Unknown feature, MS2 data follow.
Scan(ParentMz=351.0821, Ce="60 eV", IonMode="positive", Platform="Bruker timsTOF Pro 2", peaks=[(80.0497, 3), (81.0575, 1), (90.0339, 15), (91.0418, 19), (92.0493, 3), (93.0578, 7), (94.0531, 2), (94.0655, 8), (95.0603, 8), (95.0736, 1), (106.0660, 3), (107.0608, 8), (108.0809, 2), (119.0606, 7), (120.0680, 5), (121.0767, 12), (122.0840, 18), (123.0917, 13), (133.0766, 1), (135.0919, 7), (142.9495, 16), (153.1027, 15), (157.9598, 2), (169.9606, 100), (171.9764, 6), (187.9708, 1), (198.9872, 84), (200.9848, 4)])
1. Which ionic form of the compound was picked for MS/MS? [M+H]+
2. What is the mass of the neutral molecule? 350.0742
3. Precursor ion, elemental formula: C15H20BrN4O+
4. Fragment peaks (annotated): 198.9872 C7H8BrN2+; 169.9606 C6H5BrN+; 91.0418 C6H5N+
5. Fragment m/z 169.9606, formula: C6H5BrN+
6. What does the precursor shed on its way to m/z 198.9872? C8H12N2O
7. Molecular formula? C15H19BrN4O
8. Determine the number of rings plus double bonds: 8
9. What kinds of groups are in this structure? pyridine, pyrazole, aryl bromide
10. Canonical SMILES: Cc1cc(NCC2CCOC2c2ccnn2C)ncc1Br
